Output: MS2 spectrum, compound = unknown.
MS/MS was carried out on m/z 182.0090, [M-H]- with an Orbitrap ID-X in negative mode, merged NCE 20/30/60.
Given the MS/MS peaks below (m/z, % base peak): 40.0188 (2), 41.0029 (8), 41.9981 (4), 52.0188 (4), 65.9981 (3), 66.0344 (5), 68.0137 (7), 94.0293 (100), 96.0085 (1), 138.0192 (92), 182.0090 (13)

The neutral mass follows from [M-H]- as 182.0090 + 1.0073 = 183.0163 Da.
Exam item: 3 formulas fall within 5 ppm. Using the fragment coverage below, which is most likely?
C5H7F2NO2S -1.5 ppm, 100%
C7H5NO5 -2.7 ppm, 100%
C8H6FNOS +4.7 ppm, 59%
Tie-break: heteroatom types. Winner C7H5NO5 (-2.7 ppm, RDBE 6); runner-up C5H7F2NO2S needs more element kinds.
Annotated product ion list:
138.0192 C6H4NO3-, loss of carbon dioxide (CO2)
94.0293 C5H4NO-, loss of C2O4
66.0344 C4H4N-, loss of C3O5
Fragment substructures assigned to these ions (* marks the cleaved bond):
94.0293 *c1cc(=O)cc(*)[nH]1
The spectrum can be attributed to Chelidamic acid, C7H5NO5, O=C(O)c1cc(=O)cc(C(=O)O)[nH]1.
